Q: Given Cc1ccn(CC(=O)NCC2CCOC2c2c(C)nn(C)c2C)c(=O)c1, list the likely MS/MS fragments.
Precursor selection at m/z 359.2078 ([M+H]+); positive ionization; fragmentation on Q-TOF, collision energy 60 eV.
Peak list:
83.0502/24 [C5H7O+] 92.0503/24 [C6H6N+] 94.0658/100 [C6H8N+] 109.0770/11 [C6H9N2+] 111.0924/12 [C6H11N2+] 122.0608/70 [C7H8NO+] 123.0926/17 [C7H11N2+] 135.0927/9 [C8H11N2+] 150.0557/16 [C8H8NO2+] 151.1239/12 [C9H15N2+] 165.1397/8 [C10H17N2+] 181.1346/9 [C10H17N2O+]
Ion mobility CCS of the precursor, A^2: 178.5
